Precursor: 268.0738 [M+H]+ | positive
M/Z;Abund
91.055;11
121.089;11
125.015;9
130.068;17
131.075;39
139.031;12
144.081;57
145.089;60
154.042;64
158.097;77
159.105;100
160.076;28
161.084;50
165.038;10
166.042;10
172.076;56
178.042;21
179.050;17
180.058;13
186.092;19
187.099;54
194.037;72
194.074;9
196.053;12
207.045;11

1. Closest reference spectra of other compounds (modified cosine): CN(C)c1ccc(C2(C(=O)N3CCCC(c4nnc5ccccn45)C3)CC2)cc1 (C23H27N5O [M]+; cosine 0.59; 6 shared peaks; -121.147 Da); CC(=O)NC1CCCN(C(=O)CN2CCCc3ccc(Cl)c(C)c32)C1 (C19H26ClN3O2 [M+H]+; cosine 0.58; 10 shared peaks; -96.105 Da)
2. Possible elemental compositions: C13H14ClNO3 (+1.1 ppm), C9H15FNO5P (-2.5 ppm), C14H9N3O3 (+8.0 ppm); 27 CHNOPSFCl formulas within 10 ppm
3. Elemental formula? C13H14ClNO3
4. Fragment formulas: 194.037 C10H9ClNO+, 159.105 C11H13N+, 158.097 C11H12N+
5. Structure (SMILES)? OC(=O)C1CC1C(=O)N(C)c1ccc(C)c(Cl)c1
6. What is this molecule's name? 2-[(3-chloro-4-methylphenyl)(methyl)carbamoyl]cyclopropane-1-carboxylic acid
7. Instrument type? Bruker timsTOF Pro 2
8. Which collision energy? 40 eV
9. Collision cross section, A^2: 160.4
